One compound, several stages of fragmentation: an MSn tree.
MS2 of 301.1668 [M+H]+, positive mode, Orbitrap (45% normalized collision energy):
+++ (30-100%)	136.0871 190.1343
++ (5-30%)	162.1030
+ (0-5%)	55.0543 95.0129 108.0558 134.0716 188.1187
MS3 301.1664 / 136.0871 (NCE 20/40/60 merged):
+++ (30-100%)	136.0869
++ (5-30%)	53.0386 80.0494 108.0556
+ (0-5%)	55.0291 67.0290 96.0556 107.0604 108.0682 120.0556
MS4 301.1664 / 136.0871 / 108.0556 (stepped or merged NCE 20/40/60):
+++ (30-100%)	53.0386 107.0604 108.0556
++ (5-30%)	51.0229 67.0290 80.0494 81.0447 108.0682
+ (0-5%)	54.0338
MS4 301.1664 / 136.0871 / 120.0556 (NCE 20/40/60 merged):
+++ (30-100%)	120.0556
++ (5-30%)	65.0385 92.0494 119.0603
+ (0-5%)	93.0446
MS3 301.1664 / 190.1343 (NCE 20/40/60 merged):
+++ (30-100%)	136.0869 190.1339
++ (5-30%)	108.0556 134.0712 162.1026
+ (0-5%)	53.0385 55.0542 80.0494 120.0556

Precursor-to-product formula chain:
C16H21N4O2+, minus C9H11NO2 gives C7H10N3+, minus C2H4 gives C5H6N3+
C16H21N4O2+, minus C9H11NO2 gives C7H10N3+, minus CH4 gives C6H6N3+
C16H21N4O2+, minus C5H5NO2 gives C11H16N3+
1. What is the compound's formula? C16H20N4O2
2. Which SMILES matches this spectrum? O=C(NC1CCN(c2cc(C3CC3)[nH]n2)CC1)c1ccco1
